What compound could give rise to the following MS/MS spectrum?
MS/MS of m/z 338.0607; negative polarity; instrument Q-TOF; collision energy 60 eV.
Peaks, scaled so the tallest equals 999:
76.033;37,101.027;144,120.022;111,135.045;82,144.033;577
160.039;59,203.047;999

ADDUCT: [M-H]-
FORMULA: C17H13N3O3S
SMILES: c1(NC(=O)c2cccc(C(=O)OC)c2)nnc(-c2ccccc2)s1
